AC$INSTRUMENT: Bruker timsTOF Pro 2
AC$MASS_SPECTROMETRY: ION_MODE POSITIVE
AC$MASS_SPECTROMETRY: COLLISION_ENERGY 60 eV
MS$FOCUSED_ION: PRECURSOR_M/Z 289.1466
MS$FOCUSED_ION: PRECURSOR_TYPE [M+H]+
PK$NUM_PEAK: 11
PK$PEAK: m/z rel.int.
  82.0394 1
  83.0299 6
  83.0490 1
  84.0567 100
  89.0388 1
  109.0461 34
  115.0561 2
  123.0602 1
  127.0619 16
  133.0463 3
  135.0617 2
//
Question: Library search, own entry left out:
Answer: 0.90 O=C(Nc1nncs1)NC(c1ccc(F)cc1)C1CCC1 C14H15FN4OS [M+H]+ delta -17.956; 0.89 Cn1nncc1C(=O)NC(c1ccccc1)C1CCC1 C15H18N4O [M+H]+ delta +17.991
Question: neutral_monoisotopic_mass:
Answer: 288.1386
Question: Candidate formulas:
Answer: C14H24O4S (-0.7 ppm), C15H17FN4O (+2.4 ppm), C10H23F2N2O3P (-7.3 ppm), C12H21FN4OS (-9.3 ppm); 23 CHNOPSFCl formulas within 10 ppm
Question: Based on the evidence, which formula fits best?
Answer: C15H17FN4O
Question: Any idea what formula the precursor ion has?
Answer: C15H18FN4O+
Question: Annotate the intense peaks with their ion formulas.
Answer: 133.0463 C9H6F+, 127.0619 C4H7N4O+, 109.0461 C7H6F+, 84.0567 C3H6N3+
Question: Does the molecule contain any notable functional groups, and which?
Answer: amide, benzene ring, aryl fluoride
Question: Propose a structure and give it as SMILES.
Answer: Cn1nncc1C(=O)NC1(Cc2cccc(F)c2)CCC1
Question: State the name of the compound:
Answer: N-{1-[(3-fluorophenyl)methyl]cyclobutyl}-1-methyl-1H-1,2,3-triazole-5-carboxamide
